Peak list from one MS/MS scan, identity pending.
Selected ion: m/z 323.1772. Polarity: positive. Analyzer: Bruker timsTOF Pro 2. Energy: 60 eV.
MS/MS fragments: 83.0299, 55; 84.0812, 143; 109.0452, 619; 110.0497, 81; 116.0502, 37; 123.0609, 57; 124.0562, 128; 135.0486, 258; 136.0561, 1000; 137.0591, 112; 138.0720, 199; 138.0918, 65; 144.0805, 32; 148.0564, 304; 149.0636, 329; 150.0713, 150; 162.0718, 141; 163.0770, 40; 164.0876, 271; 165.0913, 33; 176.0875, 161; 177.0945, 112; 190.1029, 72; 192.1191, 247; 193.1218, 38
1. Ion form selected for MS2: [M+H]+
2. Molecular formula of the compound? C17H23FN2O3
3. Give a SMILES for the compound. C(CC(=O)NC1CCCN(c2ccc(F)cc2C)C1)C(=O)OC
